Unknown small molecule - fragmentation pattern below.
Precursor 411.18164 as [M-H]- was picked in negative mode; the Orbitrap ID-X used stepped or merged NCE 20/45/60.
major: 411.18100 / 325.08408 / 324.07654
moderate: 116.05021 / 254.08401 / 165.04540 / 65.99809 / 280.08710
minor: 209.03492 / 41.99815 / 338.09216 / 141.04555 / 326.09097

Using [M-H]-, the arithmetic 411.18164 + 1.0073 gives 412.1889 Da for M.
Formula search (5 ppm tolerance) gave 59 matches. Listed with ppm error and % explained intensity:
C20H25ClN8 -0.4 ppm, 80%
C17H28N6O4S -0.9 ppm, 86%
C25H24N4O2 -2.4 ppm, 99%
The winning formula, C25H24N4O2, shows a -2.4 ppm deviation and RDBE 16.
Given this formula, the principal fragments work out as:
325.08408 C20H11N3O2-, loss of C5H12N
324.07654 C20H10N3O2-, loss of C5H13N
254.08401 C18H10N2-, loss of C7H13N2O2
165.04540 C11H5N2-, loss of C14H18N2O2
116.05021 C8H6N-, loss of C17H17N3O2
Portions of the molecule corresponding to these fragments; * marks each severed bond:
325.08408 *n1cc(C2=C(c3c[nH]c4ccccc34)C(=O)NC2=O)c2ccccc21
324.07654 *n1cc(C2=C(c3c[nH]c4ccccc34)C(=O)NC2=O)c2ccccc21
116.05021 *c1c[nH]c2ccccc12
Class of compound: Indoles and derivatives / N-alkylindoles
The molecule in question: bisindolylmaleimide i (C25H24N4O2), SMILES CN(C)CCCn1cc(C2=C(c3c[nH]c4ccccc34)C(=O)NC2=O)c2ccccc21.
